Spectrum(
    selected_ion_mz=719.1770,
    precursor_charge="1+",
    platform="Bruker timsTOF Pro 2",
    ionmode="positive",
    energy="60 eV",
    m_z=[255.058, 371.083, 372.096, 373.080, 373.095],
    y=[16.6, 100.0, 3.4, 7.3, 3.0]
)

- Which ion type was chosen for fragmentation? [2M+Na]+
- Formula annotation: C20H16N2O2S
- Sum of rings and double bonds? 14
